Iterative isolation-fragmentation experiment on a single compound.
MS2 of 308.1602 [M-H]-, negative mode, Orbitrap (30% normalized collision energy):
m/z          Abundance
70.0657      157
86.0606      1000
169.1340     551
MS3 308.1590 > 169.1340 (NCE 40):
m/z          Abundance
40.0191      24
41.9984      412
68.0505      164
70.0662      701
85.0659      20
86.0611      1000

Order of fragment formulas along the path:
C13H21F3N3O2- -(C4H4F3NO)-> C9H17N2O-
Q: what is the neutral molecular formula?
C13H22F3N3O2
Which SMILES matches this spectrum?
CC(C)C(=O)N1CCCN(C(=O)NC(C)C(F)(F)F)CC1
